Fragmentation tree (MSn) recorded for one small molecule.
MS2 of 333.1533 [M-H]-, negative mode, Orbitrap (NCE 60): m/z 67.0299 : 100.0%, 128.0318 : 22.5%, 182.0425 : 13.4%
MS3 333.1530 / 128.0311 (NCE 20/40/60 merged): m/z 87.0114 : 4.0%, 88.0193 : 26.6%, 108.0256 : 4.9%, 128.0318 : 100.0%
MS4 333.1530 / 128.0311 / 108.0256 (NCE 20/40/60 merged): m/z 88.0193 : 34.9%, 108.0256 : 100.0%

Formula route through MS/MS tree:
C17H19F2N4O-, minus C11H15N3O gives C6H4F2N-, minus FH gives C6H3FN-
Assigned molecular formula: C17H20F2N4O
Compound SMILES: CC(C(=O)Nc1ccc(F)c(F)c1)N1CCCC(n2cccn2)C1
